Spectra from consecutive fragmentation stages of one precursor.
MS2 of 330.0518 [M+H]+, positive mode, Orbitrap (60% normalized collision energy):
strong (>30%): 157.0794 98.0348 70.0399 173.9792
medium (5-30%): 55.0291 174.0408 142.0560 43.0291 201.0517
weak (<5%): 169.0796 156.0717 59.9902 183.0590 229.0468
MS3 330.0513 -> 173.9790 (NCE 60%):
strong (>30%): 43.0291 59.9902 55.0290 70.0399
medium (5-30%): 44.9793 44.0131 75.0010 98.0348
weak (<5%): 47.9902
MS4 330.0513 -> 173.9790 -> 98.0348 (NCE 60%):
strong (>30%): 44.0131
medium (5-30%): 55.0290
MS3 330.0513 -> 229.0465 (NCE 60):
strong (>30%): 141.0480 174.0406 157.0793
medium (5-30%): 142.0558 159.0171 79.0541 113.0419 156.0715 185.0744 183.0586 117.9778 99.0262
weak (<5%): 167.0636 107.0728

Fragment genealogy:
C11H16N5OS3+ -(C7H12N2S)-> C4H4N3OS2+
C11H16N5OS3+ -(C2H3N3S)-> C9H13N2OS2+
FORMULA: C11H15N5OS3
SMILES: C(C)(C)(C)c1csc(NC(=O)CSc2nnc(N)s2)n1
